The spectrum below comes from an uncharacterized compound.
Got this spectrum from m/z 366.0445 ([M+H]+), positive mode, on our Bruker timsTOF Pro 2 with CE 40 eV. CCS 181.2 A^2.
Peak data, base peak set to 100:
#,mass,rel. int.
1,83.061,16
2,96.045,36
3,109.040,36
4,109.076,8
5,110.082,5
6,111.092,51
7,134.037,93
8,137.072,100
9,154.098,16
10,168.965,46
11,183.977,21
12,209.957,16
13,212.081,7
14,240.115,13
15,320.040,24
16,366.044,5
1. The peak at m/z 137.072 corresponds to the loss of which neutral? C8H8BrNO2
2. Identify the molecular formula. C15H16BrN3O3
3. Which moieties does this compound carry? carboxylic acid; amide; benzene ring; pyrazole; aryl bromide
4. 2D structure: CCn1cc(C(=O)NC(C(=O)O)c2ccccc2Br)c(C)n1
